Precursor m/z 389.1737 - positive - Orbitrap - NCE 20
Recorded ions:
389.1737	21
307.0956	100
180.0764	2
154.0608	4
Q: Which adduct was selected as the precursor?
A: [M+H]+
Q: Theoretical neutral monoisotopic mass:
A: 388.1666
Q: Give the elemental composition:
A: C20H25ClN4O2
Q: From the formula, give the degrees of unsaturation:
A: 10
Q: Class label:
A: Organoheterocyclic compounds > Diazinanes > Piperazines
Q: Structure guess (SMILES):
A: O=c1cc(N2CCN(c3cccc(Cl)c3)CC2)[nH]c(=O)n1C1CCCCC1
